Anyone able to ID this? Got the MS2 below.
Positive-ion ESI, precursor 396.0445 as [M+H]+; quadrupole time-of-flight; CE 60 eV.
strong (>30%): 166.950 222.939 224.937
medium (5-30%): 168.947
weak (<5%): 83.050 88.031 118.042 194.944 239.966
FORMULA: C17H18BrNO5
SMILES: O=C(O)CCN(C(=O)c1cc2cccc(Br)c2o1)C1CCOCC1
